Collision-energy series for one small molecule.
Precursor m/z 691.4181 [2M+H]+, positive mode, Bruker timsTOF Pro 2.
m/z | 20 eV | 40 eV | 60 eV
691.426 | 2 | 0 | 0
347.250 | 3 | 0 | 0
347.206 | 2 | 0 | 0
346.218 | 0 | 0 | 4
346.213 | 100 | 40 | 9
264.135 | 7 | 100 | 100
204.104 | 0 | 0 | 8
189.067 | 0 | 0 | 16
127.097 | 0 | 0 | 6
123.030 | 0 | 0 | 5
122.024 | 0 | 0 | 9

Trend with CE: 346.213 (C19H28N3O3+) dominant early, 264.135 (C13H18N3O3+) dominant late.
{"fragments": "346.213 C19H28N3O3+, 264.135 C13H18N3O3+, 189.067 C10H9N2O2+", "formula": "C19H27N3O3", "smiles": "CN1CCOC2CN(C(=O)c3ccnc(OC4CCCCC4)c3)CC21"}
